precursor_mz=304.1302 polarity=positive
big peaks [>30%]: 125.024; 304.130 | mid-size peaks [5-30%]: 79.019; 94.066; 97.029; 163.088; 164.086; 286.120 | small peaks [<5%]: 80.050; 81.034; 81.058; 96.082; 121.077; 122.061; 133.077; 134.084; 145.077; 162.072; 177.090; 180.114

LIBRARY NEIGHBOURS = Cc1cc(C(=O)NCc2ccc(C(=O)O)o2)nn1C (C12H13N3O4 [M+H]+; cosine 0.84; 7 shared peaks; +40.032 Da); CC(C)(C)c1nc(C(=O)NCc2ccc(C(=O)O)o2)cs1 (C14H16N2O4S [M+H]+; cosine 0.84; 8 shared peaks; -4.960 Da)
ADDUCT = [M+H]+
CANDIDATE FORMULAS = C9H23Cl2N5O2 (+0.1 ppm), C8H23ClN5O3P (+0.7 ppm), C15H17N3O4 (+3.4 ppm), C9H19F2N3O6 (-4.2 ppm); 37 CHNOPSFCl formulas within 10 ppm
FORMULA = C15H17N3O4
GROUPS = carboxylic acid; amide; furan; pyrimidine
SMILES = o1c(CNC(=O)c2cnc(C)nc2C(C)C)ccc1C(=O)O
INSTRUMENT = Bruker timsTOF Pro 2
COLLISION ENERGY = 20/40/60 eV combined
